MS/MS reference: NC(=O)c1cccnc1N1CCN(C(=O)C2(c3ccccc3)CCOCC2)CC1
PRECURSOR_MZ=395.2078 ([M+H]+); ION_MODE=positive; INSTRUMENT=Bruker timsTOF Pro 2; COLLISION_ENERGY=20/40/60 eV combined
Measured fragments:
MEDIUM [5-30%] | 103.055; 105.071; 117.071; 128.063; 143.087; 190.099; 207.125; 378.182
LARGE [>30%] | 91.055; 131.086; 161.097; 395.208
Ion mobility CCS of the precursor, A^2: 194.2
